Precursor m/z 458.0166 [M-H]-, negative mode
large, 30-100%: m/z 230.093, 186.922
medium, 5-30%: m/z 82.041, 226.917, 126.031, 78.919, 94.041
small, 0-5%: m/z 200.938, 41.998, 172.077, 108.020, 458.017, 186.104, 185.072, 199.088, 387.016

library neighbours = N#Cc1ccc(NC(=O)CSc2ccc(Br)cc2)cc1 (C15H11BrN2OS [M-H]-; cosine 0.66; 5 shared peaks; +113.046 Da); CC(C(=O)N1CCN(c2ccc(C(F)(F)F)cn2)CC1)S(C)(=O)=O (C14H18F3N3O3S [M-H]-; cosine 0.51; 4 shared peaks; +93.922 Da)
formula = C20H18BrN3O3S
fragments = 230.093 C12H12N3O2-; 186.922 C6H4BrS-; 82.041 C3H4N3-
diagnostic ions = 78.919 = bromide, 41.998 = cyanate
smiles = O=C(CSc1ccc(Br)cc1)Nc1cn(CCc2ccccc2)nc1C(=O)O
instrument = Orbitrap ID-X
collision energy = NCE 30%
